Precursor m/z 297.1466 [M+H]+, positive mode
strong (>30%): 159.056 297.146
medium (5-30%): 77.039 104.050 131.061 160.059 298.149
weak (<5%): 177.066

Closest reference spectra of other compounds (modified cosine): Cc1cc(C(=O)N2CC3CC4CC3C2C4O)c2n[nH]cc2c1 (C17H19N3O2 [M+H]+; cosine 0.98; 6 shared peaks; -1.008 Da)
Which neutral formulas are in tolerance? C15H16N6O (+2.6 ppm), C10H16F4N6 (+7.0 ppm), C17H25ClS (+9.4 ppm); 32 CHNOPSFCl formulas within 10 ppm
Molecular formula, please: C15H16N6O
Predicted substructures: amide; pyridine; imidazole
Predicted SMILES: Cc1ccn2cc(C(=O)N3CCn4c(C)nnc4C3)nc2c1
MS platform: Bruker timsTOF Pro 2
Energy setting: stepped 20/40/60 eV
CCS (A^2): 172.2
